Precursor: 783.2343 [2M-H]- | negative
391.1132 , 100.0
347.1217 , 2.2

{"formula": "C19H21FN2O4S", "fragments": "391.1132 C19H20FN2O4S-", "instrument": "Bruker timsTOF Pro 2", "collision_energy": "20 eV", "ccs": "268.5"}
